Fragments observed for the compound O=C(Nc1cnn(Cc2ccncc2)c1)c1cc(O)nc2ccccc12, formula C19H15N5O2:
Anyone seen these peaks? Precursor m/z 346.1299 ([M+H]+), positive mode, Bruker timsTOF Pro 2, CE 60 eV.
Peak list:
HIGH, above 30% of base peak at m/z 116.050 [C8H6N+] 93.057 [C6H7N+] 80.049 [C5H6N+].
MID, 5-30% at m/z 92.050 [C6H6N+] 131.061 89.039 158.072 [C9H8N3+] 119.060 145.052 144.045 [C9H6NO+] 146.071 65.039.
LOW, below 5% at m/z 128.050 [C9H6N+] 173.083 [C9H9N4+] 104.050 105.045 194.071 207.092 96.056 [C4H6N3+] 78.034 [C5H4N+].
CCS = 179.3
